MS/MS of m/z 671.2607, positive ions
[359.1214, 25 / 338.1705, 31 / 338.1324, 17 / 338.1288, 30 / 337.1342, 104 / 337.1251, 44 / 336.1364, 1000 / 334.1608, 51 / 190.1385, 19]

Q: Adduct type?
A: [2M+H]+
Q: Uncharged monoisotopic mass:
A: 335.1279
Q: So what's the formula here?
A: C14H20F3N3OS
Q: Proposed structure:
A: CC(C)(C)C1CCC(C(=O)Nc2nnc(C(F)(F)F)s2)CC1
Q: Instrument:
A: Bruker timsTOF Pro 2
Q: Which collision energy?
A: 20 eV
Q: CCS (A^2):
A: 261.8
